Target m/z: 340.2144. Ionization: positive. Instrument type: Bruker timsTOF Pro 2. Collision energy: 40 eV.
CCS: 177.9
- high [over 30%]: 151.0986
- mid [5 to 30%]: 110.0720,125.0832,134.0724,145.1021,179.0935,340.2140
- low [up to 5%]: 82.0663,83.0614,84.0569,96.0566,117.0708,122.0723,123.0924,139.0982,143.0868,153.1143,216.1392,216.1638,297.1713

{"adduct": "[M+H]+", "formula": "C19H25N5O", "smiles": "Cc1nnc2n1CC(C(=O)NCC1(C)Cc3ccccc3C1)N(C)C2"}
